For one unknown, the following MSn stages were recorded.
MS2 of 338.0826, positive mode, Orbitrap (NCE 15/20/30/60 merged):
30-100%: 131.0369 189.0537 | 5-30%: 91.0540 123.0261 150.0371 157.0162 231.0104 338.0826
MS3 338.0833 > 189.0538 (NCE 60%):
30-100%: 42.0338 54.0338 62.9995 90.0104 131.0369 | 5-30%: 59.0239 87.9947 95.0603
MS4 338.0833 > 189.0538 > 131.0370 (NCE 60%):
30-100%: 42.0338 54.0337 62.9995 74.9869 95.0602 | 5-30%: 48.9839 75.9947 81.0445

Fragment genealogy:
C14H17ClN5OS+ -(C8H7NS)-> C6H10ClN4O+ -(CH2N2O)-> C5H8ClN2+
What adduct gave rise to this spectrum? [M+H]+. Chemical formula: C14H16ClN5OS. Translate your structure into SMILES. S=C(NNC(=O)c1c(Cl)c(C)nn1C)Nc1ccc(C)cc1.
